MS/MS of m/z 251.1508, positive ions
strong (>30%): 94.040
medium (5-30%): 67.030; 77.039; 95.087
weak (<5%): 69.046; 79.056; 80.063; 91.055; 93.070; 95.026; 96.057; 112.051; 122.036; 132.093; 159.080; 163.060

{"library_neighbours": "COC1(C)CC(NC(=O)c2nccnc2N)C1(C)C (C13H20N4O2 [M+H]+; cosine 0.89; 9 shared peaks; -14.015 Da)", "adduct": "[M+H]+", "formula": "C12H18N4O2", "precursor_ion": "C12H19N4O2+", "smiles": "Nc1nccnc1C(=O)NCC1CCCCC1O", "instrument": "Bruker timsTOF Pro 2", "collision_energy": "60 eV", "ccs": "163.8"}
